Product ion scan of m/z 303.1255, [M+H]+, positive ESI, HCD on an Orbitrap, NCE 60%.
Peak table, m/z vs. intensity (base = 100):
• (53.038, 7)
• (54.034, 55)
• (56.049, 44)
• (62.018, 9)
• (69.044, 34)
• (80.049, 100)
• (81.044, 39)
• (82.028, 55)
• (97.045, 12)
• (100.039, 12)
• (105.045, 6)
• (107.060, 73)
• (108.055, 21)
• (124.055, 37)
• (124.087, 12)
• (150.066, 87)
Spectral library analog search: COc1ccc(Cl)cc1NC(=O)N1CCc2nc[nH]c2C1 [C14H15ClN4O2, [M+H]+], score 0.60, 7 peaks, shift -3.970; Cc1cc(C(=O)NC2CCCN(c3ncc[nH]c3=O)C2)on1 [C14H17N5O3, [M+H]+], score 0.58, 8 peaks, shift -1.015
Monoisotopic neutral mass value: 302.1179
Which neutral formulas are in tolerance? C15H15FN4O2 (+1.1 ppm), C10H18F4N4S (-2.0 ppm), C18H14N4O (+4.8 ppm), C14H20ClFN2O2 (-5.0 ppm); 19 CHNOPSFCl formulas within 5 ppm
Molecular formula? C15H15FN4O2
Index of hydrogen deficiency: 10
Enter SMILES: Cc1ccc(F)c(N2C(=O)NC(C)(Cn3cccn3)C2=O)c1
